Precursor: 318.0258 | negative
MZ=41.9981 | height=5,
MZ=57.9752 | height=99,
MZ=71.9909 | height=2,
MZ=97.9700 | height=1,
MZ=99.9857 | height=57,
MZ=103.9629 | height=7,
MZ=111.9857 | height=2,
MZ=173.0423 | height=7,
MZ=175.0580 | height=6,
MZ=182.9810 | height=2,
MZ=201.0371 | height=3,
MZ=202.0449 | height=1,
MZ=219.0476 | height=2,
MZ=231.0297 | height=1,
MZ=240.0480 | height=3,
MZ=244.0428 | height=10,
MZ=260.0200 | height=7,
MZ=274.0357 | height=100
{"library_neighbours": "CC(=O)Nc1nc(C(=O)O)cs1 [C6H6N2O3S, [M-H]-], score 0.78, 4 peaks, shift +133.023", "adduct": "[M-H]-", "formula": "C15H13NO3S2", "smiles": "CC(=Cc1ccccc1)C=C1SC(=S)N(CC(=O)O)C1=O", "name": "Epalrestate", "instrument": "Orbitrap ID-X", "collision_energy": "NCE 15"}
